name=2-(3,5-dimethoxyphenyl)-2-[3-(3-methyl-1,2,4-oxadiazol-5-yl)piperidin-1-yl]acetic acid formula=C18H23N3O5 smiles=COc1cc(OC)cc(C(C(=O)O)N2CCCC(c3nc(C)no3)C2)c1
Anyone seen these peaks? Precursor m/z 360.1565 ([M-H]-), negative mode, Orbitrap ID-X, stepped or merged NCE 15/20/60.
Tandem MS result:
short, 0-5%	66.035; 68.001; 110.061; 120.022; 148.041; 149.025; 195.066; 232.085; 232.134
medium, 5-30%	41.998; 109.041; 121.030; 122.049; 136.053; 137.071; 151.040; 192.102; 275.140
tall, 30-100%	151.076; 316.166
